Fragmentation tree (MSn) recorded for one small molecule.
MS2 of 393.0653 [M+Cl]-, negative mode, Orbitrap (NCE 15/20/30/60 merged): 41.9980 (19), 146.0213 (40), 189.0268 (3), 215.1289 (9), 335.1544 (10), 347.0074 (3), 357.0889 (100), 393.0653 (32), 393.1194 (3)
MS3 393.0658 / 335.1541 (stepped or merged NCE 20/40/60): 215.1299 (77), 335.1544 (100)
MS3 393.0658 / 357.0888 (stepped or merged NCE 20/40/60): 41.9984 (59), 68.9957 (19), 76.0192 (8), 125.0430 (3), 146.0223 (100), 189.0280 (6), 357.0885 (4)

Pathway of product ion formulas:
C16H17ClF3N2O2S-, minus ClH gives C16H16F3N2O2S-
Composition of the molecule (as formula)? C16H17F3N2O2S. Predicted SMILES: n1cc(C(=O)NCCC(CCO)c2cccs2)ccc1C(F)(F)F.
